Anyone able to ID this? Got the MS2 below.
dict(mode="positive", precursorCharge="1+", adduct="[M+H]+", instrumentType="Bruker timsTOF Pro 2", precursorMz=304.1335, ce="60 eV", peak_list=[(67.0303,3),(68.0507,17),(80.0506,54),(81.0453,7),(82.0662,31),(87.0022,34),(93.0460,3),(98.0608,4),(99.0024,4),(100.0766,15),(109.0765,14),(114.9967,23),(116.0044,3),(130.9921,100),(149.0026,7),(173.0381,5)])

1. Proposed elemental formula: C12H21N3O4S
2. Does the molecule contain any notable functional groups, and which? alcohol; methoxy; sulfonamide; pyrrolidine; imidazole
3. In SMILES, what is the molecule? COC1CC(CO)N(S(=O)(=O)c2cn(C(C)C)cn2)C1
